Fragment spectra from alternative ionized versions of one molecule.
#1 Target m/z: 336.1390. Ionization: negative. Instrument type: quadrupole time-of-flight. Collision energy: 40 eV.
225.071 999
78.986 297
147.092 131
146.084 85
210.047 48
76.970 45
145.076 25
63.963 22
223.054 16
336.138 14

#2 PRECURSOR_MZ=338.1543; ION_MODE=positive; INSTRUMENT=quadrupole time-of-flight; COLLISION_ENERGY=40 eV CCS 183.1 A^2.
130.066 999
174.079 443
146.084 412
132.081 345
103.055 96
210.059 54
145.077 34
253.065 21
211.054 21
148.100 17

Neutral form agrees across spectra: 337.1463 from 336.1390 as [M-H]-; 337.1470 from 338.1543 as [M+H]+.
Q: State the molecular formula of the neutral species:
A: C16H23N3O3S
Q: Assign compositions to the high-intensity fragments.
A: from the [M+H]+ precursor, 174.079 C10H10N2O+; 146.084 C9H10N2+; 132.081 C9H10N+; 130.066 C9H8N+; 103.055 C8H7+
Q: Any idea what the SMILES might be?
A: C(=O)(NCC=C(C)C)N1CCc2c(cccc2NS(C)(=O)=O)C1
